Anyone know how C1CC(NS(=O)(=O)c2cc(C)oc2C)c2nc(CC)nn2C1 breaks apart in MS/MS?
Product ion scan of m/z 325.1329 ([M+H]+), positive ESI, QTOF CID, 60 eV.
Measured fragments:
Mass:
165.1149,150.1032,138.1038,122.0720,111.0443,98.0726,95.0580,95.0494,83.0603,68.0498,67.0543,65.0386
Intensity:
0.061,0.643,0.033,0.041,0.135,0.095,0.026,0.118,0.186,1.000,0.035,0.028
assignment:
C8H13N4+,C8H12N3+,C7H12N3+,C6H8N3+,-,C4H8N3+,-,C6H7O+,-,C4H6N+,C5H7+,C5H5+
CCS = 176.2
